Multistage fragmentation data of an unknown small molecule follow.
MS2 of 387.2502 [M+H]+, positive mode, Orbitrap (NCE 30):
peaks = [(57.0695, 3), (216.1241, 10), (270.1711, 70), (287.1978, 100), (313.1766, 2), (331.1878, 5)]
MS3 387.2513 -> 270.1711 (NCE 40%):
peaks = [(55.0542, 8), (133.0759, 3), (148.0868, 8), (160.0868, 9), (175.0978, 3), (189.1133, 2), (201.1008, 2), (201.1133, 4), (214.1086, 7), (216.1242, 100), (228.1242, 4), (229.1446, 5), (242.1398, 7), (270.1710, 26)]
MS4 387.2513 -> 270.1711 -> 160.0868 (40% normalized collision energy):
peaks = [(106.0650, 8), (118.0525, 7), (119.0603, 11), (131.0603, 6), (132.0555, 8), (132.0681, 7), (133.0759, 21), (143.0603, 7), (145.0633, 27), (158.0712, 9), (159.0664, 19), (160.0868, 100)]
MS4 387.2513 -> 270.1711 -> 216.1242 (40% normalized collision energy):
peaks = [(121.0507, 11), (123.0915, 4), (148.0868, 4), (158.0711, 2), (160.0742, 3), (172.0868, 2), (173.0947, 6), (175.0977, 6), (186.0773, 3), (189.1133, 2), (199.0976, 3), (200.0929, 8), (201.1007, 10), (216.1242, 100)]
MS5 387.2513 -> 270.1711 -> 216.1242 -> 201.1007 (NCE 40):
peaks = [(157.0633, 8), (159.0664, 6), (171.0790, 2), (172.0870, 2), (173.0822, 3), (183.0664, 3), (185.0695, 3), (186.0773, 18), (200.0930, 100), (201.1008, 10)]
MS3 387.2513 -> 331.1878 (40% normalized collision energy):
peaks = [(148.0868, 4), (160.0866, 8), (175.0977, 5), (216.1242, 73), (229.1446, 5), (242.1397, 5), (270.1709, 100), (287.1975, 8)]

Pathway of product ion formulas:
C20H31N6O2+ -(C5H11NO2)-> C15H20N5+ -(C6H10N2)-> C9H10N3+
C20H31N6O2+ -(C5H11NO2)-> C15H20N5+ -(C4H6)-> C11H14N5+ -(CH3)-> C10H11N5+
C20H31N6O2+ -(C4H8)-> C16H23N6O2+
Question: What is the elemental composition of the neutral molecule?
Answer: C20H30N6O2
Question: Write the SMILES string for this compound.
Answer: Cc1nn(-c2nccnc2N2CCC(NC(=O)OC(C)(C)C)CC2)c(C)c1C
